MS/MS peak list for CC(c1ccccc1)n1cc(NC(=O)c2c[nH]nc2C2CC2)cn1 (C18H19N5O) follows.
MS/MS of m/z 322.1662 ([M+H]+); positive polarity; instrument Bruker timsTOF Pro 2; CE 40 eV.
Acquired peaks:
Large [>30%]: 135.056 [C7H7N2O+] 105.070 [C8H9+]. Medium [5-30%]: 218.105 [C10H12N5O+] 107.061 [C6H7N2+] 103.054 [C8H7+] 80.049 [C5H6N+] 79.054 [C6H7+] 77.039 [C6H5+].
